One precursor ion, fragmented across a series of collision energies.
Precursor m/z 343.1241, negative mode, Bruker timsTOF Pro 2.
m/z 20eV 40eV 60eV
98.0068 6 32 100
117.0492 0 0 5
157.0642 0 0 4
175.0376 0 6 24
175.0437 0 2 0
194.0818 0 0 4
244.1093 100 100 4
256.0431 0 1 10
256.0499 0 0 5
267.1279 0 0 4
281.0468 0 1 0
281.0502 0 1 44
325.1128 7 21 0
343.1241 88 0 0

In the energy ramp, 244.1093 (C13H14N3O2-) starts as the base peak and 98.0068 (C4H4NS-) ends as it.
ADDUCT: [M-H]-
FRAGMENTS: 325.1128 C17H17N4OS-; 281.0502 C14H9N4OS-; 244.1093 C13H14N3O2-; 175.0376 C8H5N3O2-; 98.0068 C4H4NS-
FORMULA: C17H20N4O2S
SMILES: Cc1ncc(C(=O)Nc2ccc(C(N)=O)c(N3CCCCC3)c2)s1
